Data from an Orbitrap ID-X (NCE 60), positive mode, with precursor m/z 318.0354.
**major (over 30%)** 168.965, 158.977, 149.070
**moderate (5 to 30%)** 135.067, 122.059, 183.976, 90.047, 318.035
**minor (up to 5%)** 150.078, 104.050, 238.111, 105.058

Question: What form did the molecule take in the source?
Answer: [M+H]+
Question: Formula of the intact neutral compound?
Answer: C13H12BrN5
Question: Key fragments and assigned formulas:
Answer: 238.111 C13H12N5+; 183.976 C7H7BrN+; 168.965 C7H6Br+; 150.078 C6H8N5+; 149.070 C6H7N5+; 135.067 C6H7N4+; 104.050 C7H6N+; 90.047 C7H6+
Question: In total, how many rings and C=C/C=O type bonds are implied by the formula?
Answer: 10
Question: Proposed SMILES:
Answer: Cc1nnc2ccc(NCc3ccc(Br)cc3)nn12
